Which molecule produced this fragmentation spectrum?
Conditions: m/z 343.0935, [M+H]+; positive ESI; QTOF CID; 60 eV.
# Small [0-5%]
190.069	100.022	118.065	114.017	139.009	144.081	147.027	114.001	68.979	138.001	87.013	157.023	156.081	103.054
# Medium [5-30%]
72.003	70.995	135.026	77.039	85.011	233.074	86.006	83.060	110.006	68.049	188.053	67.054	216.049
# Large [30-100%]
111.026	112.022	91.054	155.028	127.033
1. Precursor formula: C18H19N2OS2+
2. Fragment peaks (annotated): 233.074 C12H13N2OS+, 155.028 C6H7N2OS+, 127.033 C5H7N2S+, 112.022 C5H6NS+, 111.026 C6H7S+, 91.054 C7H7+, 85.011 C4H5S+, 77.039 C6H5+
3. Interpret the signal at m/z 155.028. C6H7N2OS+
4. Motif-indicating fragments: 91.054 = benzyl/tropylium; 77.039 = phenyl
5. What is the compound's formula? C18H18N2OS2
6. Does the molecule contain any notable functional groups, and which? amide; benzene ring; thiophene; thiazole
7. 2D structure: Cc1ccsc1CNC(=O)c1sc(Cc2ccccc2)nc1C
8. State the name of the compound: 2-benzyl-4-methyl-N-[(3-methylthiophen-2-yl)methyl]-1,3-thiazole-5-carboxamide
